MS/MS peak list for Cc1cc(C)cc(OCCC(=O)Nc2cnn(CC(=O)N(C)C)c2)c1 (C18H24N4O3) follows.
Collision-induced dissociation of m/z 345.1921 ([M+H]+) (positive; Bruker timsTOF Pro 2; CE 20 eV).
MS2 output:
96.0568 <0.02>(C4H6N3+) 135.0816 <0.04>(C9H11O+) 150.0674 <0.02>(C7H8N3O+) 169.1092 <1.00>(C7H13N4O+) 177.0922 <0.18>(C11H13O2+)
223.1200 <0.14>(C10H15N4O2+) 327.1831 <0.02>(C18H23N4O2+) 345.1925 <0.82>(C18H25N4O3+)
